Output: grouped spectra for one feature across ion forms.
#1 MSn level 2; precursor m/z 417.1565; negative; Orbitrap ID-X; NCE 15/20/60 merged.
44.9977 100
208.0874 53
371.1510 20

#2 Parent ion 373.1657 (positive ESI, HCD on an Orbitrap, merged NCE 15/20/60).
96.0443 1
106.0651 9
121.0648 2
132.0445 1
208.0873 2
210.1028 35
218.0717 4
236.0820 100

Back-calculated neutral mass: 372.1583 from 417.1565 as [M+HCOO]-; 372.1584 from 373.1657 as [M+H]+.
1. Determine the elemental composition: C22H20N4O2
2. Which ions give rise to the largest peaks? from the [M+H]+ precursor, 236.0820 C14H10N3O+, 218.0717 C14H8N3+, 210.1028 C13H12N3+, 106.0651 C7H8N+
3. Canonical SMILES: C(=O)(NCc1ccc(OC)cc1)Nc1ccccc1-c1cn2ccccc2n1
